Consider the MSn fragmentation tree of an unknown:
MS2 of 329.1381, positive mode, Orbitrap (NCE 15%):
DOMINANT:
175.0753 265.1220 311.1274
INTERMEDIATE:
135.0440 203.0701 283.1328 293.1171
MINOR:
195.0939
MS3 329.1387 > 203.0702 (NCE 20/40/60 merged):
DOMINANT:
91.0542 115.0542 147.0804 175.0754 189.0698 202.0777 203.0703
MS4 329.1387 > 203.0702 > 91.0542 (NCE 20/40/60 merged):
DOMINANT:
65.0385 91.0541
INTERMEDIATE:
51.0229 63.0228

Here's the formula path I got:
C19H21O5+ -(C7H10O2)-> C12H11O3+ -(C5H4O3)-> C7H7+
Adduct	[M+H]+
Formula	C19H20O5
Smiles	COc1ccccc1C(=O)C(CCC(=O)O)c1ccccc1OC
